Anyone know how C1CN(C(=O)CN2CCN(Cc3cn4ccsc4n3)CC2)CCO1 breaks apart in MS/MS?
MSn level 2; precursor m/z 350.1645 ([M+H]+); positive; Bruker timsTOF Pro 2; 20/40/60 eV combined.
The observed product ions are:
+++ 30-100%: 137.0172 [C6H5N2S+] / 350.1653 [C16H24N5O2S+]
++ 5-30%: 97.0765 [C5H9N2+] / 111.0016 / 235.1015 [C11H15N4S+]
+ 0-5%: 98.0841 [C5H10N2+] / 212.1397 [C10H18N3O2+]
Ion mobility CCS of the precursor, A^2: 185.1
